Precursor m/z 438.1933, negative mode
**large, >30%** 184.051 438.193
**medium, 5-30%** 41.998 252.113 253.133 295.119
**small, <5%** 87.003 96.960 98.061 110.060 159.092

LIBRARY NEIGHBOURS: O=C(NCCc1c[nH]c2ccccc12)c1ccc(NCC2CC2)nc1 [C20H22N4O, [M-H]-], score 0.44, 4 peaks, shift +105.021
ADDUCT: [M-H]-
FORMULA: C26H25N5O2
RDBE: 17
SMILES: O=C(NCCc1c[nH]c2ccccc12)C1CCN(c2ncnc3c2oc2ccccc23)CC1
INSTRUMENT: Orbitrap ID-X
COLLISION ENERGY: stepped or merged NCE 20/45/60
